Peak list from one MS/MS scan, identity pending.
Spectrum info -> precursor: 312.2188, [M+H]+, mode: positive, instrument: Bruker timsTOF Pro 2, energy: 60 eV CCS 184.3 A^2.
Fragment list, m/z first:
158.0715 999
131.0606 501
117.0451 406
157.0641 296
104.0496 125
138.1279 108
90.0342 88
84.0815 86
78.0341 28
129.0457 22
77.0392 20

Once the [M+H]+ adduct is accounted for, M = 312.2188 - 1.0073 = 311.2115 Da.
Exam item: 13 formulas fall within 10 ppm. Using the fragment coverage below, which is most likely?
C18H25N5 +1.7 ppm, 96%
C15H26FN5O -2.0 ppm, 15%
C15H29N5S -9.1 ppm, 14%
On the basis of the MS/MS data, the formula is C18H25N5 (+1.7 ppm; 9 rings and double bonds).
Main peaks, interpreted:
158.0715 C9H8N3+, loss of C9H18N2
157.0641 C9H7N3+, loss of C9H19N2
138.1279 C9H16N+, loss of C9H10N4
131.0606 C8H7N2+, loss of C10H19N3
117.0451 C7H5N2+, loss of C11H21N3
104.0496 C7H6N+, loss of C11H20N4
90.0342 C6H4N+, loss of C12H22N4
Substructures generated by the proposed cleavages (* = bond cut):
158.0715 *C(c1cccnc1)c1ncc[nH]1
157.0641 *C(c1cccnc1)c1ncc[nH]1
138.1279 *C1CC(N2CCCCC2)C1
90.0342 *C(*)c1cccnc1
Assigned: N-[(1H-imidazol-2-yl)(pyridin-3-yl)methyl]-3-(piperidin-1-yl)cyclobutan-1-amine / C18H25N5 / c1cncc(C(NC2CC(N3CCCCC3)C2)c2ncc[nH]2)c1
